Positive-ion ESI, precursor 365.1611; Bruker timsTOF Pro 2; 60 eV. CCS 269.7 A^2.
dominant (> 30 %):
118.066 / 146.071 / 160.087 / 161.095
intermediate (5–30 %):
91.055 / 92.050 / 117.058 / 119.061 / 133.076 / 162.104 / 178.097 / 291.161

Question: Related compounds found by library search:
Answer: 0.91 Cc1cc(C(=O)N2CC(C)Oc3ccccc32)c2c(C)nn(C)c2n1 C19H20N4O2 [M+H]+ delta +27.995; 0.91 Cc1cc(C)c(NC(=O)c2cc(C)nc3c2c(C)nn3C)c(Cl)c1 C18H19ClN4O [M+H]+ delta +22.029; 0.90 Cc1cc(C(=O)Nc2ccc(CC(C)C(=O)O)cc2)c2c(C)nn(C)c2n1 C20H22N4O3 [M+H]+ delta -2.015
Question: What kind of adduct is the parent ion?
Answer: [M+H]+
Question: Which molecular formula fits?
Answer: C20H20N4O3
Question: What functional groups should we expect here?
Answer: carboxylic acid, amide, benzene ring, pyridine, pyrazole
Question: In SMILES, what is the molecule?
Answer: c1cc(NC(=O)c2cc(C)nc3c2c(C)nn3C)ccc1C1CC1C(=O)O
